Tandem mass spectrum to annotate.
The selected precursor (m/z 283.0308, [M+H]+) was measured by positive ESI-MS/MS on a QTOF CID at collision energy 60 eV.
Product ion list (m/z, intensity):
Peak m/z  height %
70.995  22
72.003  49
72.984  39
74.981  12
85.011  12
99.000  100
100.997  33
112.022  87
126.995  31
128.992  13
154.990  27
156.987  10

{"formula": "C12H11ClN2O2S", "smiles": "Cc1csc(CNC(=O)c2cc(Cl)ccc2O)n1"}
